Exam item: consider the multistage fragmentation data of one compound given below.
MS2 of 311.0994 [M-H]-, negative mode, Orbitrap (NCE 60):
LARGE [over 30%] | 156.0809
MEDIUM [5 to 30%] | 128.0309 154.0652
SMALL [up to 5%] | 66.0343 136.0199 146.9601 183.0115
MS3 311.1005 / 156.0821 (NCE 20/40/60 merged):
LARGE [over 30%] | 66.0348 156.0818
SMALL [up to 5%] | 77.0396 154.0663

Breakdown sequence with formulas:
C18H13F2N2O-, minus C7H3F2NO gives C11H10N-
{"formula": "C18H14F2N2O", "smiles": "O=C(Nc1cc(F)ccc1F)C(c1ccccc1)n1cccc1"}
